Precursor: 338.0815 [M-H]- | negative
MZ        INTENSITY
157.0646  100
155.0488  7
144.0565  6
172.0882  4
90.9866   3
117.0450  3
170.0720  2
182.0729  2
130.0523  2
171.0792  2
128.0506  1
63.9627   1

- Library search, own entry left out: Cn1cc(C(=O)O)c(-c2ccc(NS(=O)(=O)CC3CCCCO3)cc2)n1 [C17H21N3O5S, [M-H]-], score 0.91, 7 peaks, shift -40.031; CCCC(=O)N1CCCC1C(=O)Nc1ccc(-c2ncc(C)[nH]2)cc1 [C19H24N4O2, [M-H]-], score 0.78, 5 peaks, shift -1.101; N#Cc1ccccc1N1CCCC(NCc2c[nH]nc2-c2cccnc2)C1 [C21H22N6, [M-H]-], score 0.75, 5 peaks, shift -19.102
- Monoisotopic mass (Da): 339.0889
- Best-fit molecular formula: C14H17N3O5S
- Structural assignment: COCCS(=O)(=O)Nc1ccc(-c2nn(C)cc2C(=O)O)cc1
- Identify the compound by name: 3-[4-(2-methoxyethanesulfonamido)phenyl]-1-methyl-1H-pyrazole-4-carboxylic acid
- MS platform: Bruker timsTOF Pro 2
- Which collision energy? 60 eV
- Collision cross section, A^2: 183.4
